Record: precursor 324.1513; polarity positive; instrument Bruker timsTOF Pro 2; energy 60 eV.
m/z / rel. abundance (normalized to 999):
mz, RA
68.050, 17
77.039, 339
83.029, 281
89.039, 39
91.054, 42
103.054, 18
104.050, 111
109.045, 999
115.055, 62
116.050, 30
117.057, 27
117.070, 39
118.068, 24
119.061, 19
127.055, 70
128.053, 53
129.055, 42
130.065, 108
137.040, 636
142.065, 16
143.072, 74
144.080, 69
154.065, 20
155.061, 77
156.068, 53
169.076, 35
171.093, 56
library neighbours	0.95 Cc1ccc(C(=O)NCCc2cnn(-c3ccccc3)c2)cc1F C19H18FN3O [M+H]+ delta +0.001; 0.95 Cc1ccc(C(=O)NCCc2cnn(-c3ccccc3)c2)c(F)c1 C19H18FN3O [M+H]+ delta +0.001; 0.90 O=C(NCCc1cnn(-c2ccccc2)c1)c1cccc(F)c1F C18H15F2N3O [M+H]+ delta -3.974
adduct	[M+H]+
candidate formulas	C16H19F2N3O2 (-1.6 ppm), C19H18FN3O (+2.0 ppm), C16H22FN3OS (-8.5 ppm); 35 CHNOPSFCl formulas within 10 ppm
formula	C19H18FN3O
diagnostic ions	109.045 = fluorobenzyl, 77.039 = phenyl
rdbe	12
smiles	Cc1cccc(C(=O)NCCc2cnn(-c3ccccc3)c2)c1F
name	2-fluoro-3-methyl-N-[2-(1-phenyl-1H-pyrazol-4-yl)ethyl]benzamide
